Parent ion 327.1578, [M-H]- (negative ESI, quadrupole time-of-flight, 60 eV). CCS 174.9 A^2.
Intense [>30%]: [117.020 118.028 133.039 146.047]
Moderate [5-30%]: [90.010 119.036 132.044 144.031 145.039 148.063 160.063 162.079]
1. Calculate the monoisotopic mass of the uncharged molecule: 328.1648
2. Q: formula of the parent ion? C16H19N6O2-
3. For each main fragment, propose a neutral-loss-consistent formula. 148.063 C6H6N5-, 146.047 C6H4N5-, 144.031 C6H2N5-, 119.036 C5H3N4-, 117.020 C5HN4-
4. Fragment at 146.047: C6H4N5-
5. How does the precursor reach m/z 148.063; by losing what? C10H13NO2
6. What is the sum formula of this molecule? C16H20N6O2
7. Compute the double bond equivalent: 10
8. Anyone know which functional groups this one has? amide; furan; imidazole; pyrimidine
9. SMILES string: Cc1cc(C(C)NC(=O)CN(C)c2ncnc3nc[nH]c23)c(C)o1
